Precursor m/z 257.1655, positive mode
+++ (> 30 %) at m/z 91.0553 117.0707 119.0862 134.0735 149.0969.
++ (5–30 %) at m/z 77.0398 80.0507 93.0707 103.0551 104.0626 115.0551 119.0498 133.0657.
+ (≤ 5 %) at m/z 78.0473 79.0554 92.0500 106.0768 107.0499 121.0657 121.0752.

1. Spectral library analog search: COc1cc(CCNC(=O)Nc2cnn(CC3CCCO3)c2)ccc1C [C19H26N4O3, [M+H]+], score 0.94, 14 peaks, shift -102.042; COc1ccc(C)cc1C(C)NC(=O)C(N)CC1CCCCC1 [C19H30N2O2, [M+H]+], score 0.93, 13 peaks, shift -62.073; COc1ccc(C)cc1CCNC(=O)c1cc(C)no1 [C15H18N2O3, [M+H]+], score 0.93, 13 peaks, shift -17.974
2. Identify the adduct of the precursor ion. [M+H]+
3. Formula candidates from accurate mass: C16H20N2O (+2.6 ppm), C14H25O2P (-3.9 ppm), C15H25ClO (-4.6 ppm); 10 CHNOPSFCl formulas within 10 ppm
4. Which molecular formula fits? C16H20N2O
5. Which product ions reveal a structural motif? 91.0553 = benzyl/tropylium; 77.0398 = phenyl
6. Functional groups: methoxy; secondary amine; benzene ring; pyridine
7. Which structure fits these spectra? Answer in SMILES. c1cc(OC)c(CCNCc2ccncc2)cc1C
8. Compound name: [2-(2-methoxy-5-methylphenyl)ethyl][(pyridin-4-yl)methyl]amine
9. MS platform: Bruker timsTOF Pro 2
10. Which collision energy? 40 eV
11. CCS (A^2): 162.9
